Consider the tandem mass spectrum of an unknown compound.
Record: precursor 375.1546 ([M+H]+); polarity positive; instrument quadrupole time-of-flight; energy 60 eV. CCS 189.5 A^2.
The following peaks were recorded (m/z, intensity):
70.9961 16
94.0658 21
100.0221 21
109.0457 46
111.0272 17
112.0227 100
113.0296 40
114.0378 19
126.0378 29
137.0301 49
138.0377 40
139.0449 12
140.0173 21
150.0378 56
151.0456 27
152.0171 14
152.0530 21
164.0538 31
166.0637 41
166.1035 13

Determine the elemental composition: C20H23FN2O2S. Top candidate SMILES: Cc1nc(C2CCCOC2)sc1C(=O)NC1(Cc2ccc(F)cc2)CC1.
